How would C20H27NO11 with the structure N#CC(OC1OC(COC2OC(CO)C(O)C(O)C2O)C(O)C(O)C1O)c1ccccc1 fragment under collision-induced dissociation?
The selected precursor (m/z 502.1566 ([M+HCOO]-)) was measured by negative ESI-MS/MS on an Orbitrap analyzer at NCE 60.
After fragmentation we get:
strong (>30%): 59.0135 [C2H3O2-] 71.0135 [C3H3O2-] 101.0241 [C4H5O3-]
medium (5-30%): 69.0342 [C4H5O-] 73.0291 [C3H5O2-] 83.0135 [C4H3O2-] 85.0291 [C4H5O2-] 89.0241 [C3H5O3-] 95.0135 [C5H3O2-] 97.0292 [C5H5O2-] 113.0241 [C5H5O3-] 125.0240 [C6H5O3-] 131.0369 [C8H5NO-]
weak (<5%): 87.0084 [C3H3O3-] 99.0084 [C4H3O3-] 119.0347 [C4H7O4-]
